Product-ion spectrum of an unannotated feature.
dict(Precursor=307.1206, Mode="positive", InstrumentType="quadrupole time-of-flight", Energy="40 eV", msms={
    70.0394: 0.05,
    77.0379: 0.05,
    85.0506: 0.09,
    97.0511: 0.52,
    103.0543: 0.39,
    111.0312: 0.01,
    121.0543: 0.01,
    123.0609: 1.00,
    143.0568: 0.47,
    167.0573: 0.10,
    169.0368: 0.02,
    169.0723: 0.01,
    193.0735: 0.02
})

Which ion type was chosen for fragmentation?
[M+H]+
Neutral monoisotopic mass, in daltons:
306.1128
What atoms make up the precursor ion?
C14H16FN4O3+
Annotate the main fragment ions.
143.0568 C4H7N4O2+, 123.0609 C8H8F+, 103.0543 C8H7+, 97.0511 C3H5N4+, 85.0506 C2H5N4+, 77.0379 C6H5+, 70.0394 C2H4N3+
Which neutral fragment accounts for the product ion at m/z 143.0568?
C10H9FO
Suggest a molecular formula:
C14H15FN4O3
2D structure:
CC(CC(=O)Nc1ncn(CC(=O)O)n1)c1ccc(F)cc1
